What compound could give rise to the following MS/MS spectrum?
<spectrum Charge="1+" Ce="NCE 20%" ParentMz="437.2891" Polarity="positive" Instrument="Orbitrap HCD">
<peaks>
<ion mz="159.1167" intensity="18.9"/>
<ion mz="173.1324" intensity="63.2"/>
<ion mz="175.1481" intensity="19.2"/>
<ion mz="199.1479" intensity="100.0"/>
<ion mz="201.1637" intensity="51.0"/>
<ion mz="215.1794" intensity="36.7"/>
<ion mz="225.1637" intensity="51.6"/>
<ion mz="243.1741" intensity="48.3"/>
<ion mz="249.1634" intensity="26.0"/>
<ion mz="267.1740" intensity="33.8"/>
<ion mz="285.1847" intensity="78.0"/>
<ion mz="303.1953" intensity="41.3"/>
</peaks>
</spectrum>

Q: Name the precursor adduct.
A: [M+H]+
Q: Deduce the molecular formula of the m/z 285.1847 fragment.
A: C19H25O2+
Q: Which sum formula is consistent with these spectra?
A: C25H40O6
Q: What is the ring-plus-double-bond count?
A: 6
Q: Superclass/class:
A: Organic acids and derivatives > Hydroxy acids and derivatives > Medium-chain hydroxy acids and derivatives
Q: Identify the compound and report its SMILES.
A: CC1C=C2C=CC(C)C(CCC(O)CC(O)CC(=O)O)C2C(OC(=O)C(C)(C)CC)C1
Q: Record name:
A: Simvastatin acid
